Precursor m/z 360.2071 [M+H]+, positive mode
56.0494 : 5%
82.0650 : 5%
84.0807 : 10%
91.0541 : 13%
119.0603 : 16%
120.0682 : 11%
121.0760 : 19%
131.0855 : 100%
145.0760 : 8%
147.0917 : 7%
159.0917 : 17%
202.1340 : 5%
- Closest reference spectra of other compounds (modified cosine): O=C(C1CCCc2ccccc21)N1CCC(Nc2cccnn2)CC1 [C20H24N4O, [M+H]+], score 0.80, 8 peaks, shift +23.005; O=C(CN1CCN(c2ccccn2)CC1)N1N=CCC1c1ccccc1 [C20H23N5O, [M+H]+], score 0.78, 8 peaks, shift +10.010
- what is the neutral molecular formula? C23H25N3O
- Determine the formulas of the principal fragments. 159.0917 C10H11N2+, 131.0855 C10H11+, 119.0603 C7H7N2+, 91.0541 C7H7+, 84.0807 C5H10N+
- Identify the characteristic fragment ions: 91.0541 = benzyl/tropylium, 84.0807 = tetrahydropyridinium (piperidine type)
- Structure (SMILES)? O=C(C1CCCc2ccccc21)N1CCC(c2c[nH]c3ncccc23)CC1
- Which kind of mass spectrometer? Orbitrap ID-X
- Collision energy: NCE 60
